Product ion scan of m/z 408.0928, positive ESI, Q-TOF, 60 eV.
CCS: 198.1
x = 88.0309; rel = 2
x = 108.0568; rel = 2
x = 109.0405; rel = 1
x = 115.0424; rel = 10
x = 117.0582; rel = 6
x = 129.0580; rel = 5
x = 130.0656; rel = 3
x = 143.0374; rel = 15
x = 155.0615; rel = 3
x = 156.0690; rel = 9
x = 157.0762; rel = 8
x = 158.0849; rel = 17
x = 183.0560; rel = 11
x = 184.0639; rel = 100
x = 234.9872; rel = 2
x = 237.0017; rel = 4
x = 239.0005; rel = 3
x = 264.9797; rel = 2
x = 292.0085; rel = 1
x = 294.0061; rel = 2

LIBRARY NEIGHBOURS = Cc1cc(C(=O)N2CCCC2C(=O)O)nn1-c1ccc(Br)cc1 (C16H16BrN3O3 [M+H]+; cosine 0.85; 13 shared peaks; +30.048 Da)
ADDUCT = [M+H]+
FORMULA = C18H22BrN3O3
PRECURSOR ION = C18H23BrN3O3+
FRAGMENTS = 237.0017 C10H10BrN2+; 184.0639 C11H8N2O+; 183.0560 C11H7N2O+; 158.0849 C10H10N2+; 157.0762 C10H9N2+; 156.0690 C10H8N2+; 155.0615 C10H7N2+
NAME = tert-butyl 3-{[1-(4-bromophenyl)-5-methyl-1H-pyrazol-3-yl]formamido}propanoate
SMILES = Cc1cc(C(=O)NCCC(=O)OC(C)(C)C)nn1-c1ccc(Br)cc1
